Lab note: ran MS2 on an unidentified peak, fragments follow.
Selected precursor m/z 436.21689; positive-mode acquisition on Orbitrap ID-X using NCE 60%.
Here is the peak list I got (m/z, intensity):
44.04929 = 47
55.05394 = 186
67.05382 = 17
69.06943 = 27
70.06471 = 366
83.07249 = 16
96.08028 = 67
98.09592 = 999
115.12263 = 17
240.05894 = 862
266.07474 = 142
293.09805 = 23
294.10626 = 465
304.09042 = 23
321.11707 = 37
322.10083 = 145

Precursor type [M+H]+; M(neutral) = 436.21689 - 1.0073 = 435.2096 Da.
Mass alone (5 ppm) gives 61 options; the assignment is C24H29N5OS, error +0.8 ppm, RDBE 13.
Working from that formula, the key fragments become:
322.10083 C18H16N3OS+, loss of C6H14N2
294.10626 C17H16N3S+, loss of C7H14N2O
266.07474 C15H12N3S+, loss of C9H18N2O
240.05894 C13H10N3S+, loss of C11H20N2O
98.09592 C6H12N+, loss of C18H18N4OS
96.08028 C6H10N+, loss of C18H20N4OS
70.06471 C4H8N+, loss of C20H22N4OS
55.05394 C4H7+, loss of C20H23N5OS
44.04929 C2H6N+, loss of C22H24N4OS
Spectrum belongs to N-(1-METHYLPIPERIDIN-4-YL)-1-{5-PHENYL-[1,3]THIAZOLO[5,4-B]PYRIDIN-2-YL}PIPERIDINE-4-CARBOXAMIDE (C24H29N5OS); structure given as CN1CCC(NC(=O)C2CCN(c3nc4ccc(-c5ccccc5)nc4s3)CC2)CC1.
